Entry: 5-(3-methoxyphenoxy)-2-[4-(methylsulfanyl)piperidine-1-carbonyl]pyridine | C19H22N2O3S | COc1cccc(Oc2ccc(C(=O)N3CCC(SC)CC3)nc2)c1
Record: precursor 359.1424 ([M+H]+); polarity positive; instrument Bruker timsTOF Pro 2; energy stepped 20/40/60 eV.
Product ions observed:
200.071 <100> [C12H10NO2+]
359.143 <82> [C19H23N2O3S+]
185.048 <55> [C11H7NO2+]
228.066 <41> [C13H10NO3+]
115.055 <12>
145.065 <10>
157.053 <10> [C10H7NO+]
311.139 <9> [C18H19N2O3+]
108.057 <7> [C7H8O+]
172.076 <7> [C11H10NO+]
129.058 <7>
276.069 <6>
Ion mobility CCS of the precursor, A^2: 189.9
